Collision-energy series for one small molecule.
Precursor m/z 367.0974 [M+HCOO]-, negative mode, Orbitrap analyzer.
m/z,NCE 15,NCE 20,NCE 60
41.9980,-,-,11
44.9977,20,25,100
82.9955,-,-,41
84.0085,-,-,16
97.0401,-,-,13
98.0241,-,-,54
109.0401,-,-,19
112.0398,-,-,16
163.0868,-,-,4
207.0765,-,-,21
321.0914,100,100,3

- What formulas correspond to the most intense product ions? 321.0914 C15H17N2O4S-; 207.0765 C10H11N2O3-; 112.0398 C5H6NO2-; 109.0401 C5H5N2O-; 98.0241 C4H4NO2-; 97.0401 C4H5N2O-; 84.0085 C3H2NO2-; 82.9955 C4H3S-
- Give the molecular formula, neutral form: C15H18N2O4S
- Identify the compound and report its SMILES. C(=O)(CN1C(=O)CCC1=O)NC1(c2cccs2)CCOCC1
